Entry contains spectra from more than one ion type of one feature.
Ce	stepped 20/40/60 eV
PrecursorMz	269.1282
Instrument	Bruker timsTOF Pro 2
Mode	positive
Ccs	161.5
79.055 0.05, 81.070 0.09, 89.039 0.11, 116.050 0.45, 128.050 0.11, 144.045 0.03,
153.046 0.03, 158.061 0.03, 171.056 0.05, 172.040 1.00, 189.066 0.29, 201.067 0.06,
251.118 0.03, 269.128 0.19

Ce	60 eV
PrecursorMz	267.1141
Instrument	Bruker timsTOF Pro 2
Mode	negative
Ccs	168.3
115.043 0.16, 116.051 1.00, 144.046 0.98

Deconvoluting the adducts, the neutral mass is 268.1209 from 269.1282 as [M+H]+; 268.1214 from 267.1141 as [M-H]-.
FORMULA	C16H16N2O2
FRAGMENTS	from the [M-H]- precursor, 144.046 C9H6NO-, 116.051 C8H6N-, 115.043 C8H5N-
SMILES	O=C(NCC1C2CCC21)c1cc2ccccc2[nH]c1=O
NAME	N-({bicyclo[2.1.0]pentan-5-yl}methyl)-2-oxo-1,2-dihydroquinoline-3-carboxamide
